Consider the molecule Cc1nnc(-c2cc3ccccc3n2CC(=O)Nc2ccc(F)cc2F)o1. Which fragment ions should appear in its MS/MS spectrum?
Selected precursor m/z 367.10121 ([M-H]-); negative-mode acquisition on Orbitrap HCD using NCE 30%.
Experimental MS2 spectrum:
dominant, above 30% of base peak | 305.08432; 347.09479
intermediate, 5-30% | 41.99815; 135.03604; 136.02002; 141.04559; 250.07832; 262.07855; 277.08347; 285.07770; 290.07342
minor, below 5% | 149.05156; 198.06758; 276.07016; 304.07550; 306.06711; 325.09125; 367.09985
